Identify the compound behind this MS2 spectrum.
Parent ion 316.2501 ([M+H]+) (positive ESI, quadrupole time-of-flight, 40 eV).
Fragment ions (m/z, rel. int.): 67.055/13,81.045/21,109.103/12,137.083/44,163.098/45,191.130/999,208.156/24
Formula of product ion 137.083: C6H9N4+. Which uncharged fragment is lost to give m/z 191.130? C8H15N. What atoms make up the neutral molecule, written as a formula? C18H29N5. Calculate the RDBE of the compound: 7. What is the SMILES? CNc1cc(N2CCCC2CNC2CCC23CCCC3)ncn1.
